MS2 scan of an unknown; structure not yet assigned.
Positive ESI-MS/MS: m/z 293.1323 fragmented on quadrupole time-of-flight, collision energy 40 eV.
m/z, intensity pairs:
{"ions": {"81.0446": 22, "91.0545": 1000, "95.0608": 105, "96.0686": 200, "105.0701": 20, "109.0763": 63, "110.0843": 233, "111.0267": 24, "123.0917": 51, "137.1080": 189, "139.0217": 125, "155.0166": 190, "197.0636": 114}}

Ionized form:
[M+H]+
What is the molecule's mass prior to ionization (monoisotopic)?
292.1245
What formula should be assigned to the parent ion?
C15H21N2O2S+
Product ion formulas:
110.0843 C6H10N2+, 96.0686 C5H8N2+, 91.0545 C7H7+
Composition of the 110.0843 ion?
C6H10N2+
Loss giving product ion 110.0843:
C9H11O2S
MolecularFormula:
C15H20N2O2S
Determine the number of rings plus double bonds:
7
Which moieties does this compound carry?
benzene ring; imidazole
Proposed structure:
Cc1cccc(S(=O)(=O)CCCn2cnc(C)c2C)c1
